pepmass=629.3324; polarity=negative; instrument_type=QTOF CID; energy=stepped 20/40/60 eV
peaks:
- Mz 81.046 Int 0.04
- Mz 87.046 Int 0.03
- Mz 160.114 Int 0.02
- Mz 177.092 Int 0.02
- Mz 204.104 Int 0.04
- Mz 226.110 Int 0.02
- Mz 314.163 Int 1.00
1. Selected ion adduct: [2M-H]-
2. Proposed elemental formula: C16H21N5O2
3. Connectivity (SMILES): CC(C)(C(=O)O)C(NCc1nnnn1C1CC1)c1ccccc1
4. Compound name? 3-{[(1-cyclopropyl-1H-1,2,3,4-tetrazol-5-yl)methyl]amino}-2,2-dimethyl-3-phenylpropanoic acid
